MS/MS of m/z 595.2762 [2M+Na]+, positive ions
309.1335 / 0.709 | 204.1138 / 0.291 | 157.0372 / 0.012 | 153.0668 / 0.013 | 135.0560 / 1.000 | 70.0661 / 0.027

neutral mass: 286.1430
formula: C15H18N4O2
precursor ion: C30H36N8NaO4+
fragments: 204.1138 C11H14N3O+, 135.0560 C7H7N2O+
smiles: Cc1cc(C2CCCN2C(=O)c2cc(C3CC3)[nH]n2)no1
name: 3-[1-(5-cyclopropyl-1H-pyrazole-3-carbonyl)pyrrolidin-2-yl]-5-methyl-1,2-oxazole
instrument: Bruker timsTOF Pro 2
collision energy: 60 eV
ccs: 235.7
